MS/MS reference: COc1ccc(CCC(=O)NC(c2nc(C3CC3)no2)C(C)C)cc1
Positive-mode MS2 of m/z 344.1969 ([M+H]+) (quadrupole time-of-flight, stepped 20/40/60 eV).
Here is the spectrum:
(72.081,242) C4H10N+; (77.039,48) C6H5+; (78.046,30) C6H6+; (91.054,43) C7H7+
(111.055,20) C5H7N2O+; (121.065,999) C8H9O+; (165.103,45) C9H13N2O+; (182.130,211) C9H16N3O+
(344.198,60) C19H26N3O3+
CCS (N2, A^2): 179.0
